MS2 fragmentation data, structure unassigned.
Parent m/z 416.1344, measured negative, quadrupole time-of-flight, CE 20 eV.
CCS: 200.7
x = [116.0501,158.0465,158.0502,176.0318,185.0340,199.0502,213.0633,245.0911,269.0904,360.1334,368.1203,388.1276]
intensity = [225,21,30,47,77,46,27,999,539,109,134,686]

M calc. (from [M-H]-): 416.1344 + 1.0073 = 417.1417 Da
Elemental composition C20H18F3N5O2 (+1.0 ppm, RDBE 13), picked from 154 formulas within 10 ppm.
Main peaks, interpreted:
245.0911 C11H12F3N2O-, loss of C9H5N3O
185.0340 C8H4F3N2-, loss of C12H13N3O2
Give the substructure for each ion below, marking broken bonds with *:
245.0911 *Nc1cc(C(F)(F)F)ccc1N1CCOCC1
All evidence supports C20H18F3N5O2 with the connectivity O=C(Nc1cc(C(F)(F)F)ccc1N1CCOCC1)c1cn(-c2ccccc2)nn1.
